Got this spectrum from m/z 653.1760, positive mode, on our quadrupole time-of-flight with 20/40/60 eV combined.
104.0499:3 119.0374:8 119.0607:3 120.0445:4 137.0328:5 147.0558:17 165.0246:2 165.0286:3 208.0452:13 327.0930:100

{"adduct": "[2M+H]+", "formula": "C11H9F3N8O", "smiles": "O=c1n(Cc2nnnn2CC(F)(F)F)nnn1-c1ccccc1"}
